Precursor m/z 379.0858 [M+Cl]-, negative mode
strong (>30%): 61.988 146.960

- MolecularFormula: C14H16N8OS
- Which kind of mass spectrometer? Orbitrap ID-X
- CE: 60% (normalized)
